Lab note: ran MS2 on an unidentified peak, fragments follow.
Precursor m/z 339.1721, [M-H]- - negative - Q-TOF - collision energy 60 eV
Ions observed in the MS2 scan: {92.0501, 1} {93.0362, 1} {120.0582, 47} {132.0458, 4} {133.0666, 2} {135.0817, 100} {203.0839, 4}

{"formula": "C20H24N2O3", "groups": "amide, benzene ring", "smiles": "CCNC(=O)c1cccc(NC(=O)COc2cc(C)ccc2CC)c1"}
